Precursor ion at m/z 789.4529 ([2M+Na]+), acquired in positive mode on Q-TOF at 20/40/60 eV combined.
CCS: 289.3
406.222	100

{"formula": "C21H29N5O2", "precursor_ion": "C42H58N10NaO4+", "fragments": "406.222 C21H29N5NaO2+"}
